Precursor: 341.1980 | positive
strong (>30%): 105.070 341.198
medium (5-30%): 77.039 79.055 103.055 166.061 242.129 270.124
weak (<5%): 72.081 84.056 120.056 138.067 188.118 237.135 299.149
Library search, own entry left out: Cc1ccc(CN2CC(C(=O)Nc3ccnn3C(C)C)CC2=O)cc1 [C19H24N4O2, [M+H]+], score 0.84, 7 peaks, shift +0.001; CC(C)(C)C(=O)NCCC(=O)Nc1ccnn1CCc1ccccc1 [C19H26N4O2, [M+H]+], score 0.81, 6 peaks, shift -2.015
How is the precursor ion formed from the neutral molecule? [M+H]+
How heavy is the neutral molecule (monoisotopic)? 340.1899
Molecular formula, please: C19H24N4O2
Fragmentation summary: 270.124 C15H16N3O2+, 105.070 C8H9+, 77.039 C6H5+
Compound: 5-oxo-N-[1-(2-phenylethyl)-1H-pyrazol-5-yl]-1-(propan-2-yl)pyrrolidine-3-carboxamide
Top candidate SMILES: CC(C)N1CC(C(=O)Nc2ccnn2CCc2ccccc2)CC1=O
Instrument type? Bruker timsTOF Pro 2
CE: 20/40/60 eV combined
CCS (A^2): 180.5
